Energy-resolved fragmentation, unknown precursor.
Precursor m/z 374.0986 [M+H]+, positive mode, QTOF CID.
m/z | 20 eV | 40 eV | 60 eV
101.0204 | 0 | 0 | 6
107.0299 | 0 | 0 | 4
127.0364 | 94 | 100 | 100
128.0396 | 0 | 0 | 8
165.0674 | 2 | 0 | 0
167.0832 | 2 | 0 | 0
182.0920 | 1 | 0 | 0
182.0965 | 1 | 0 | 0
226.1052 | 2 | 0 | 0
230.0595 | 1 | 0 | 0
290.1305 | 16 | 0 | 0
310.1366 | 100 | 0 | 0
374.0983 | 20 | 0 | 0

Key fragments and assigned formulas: 127.0364 C7H5F2+. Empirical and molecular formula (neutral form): C15H17F2N3O4S. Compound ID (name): 1-(2,4-difluorophenyl)-N-{[(2R,5S)-5-(3-methyl-1,2,4-oxadiazol-5-yl)oxolan-2-yl]methyl}methanesulfonamide. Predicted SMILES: Cc1noc(C2CCC(CNS(=O)(=O)Cc3ccc(F)cc3F)O2)n1.
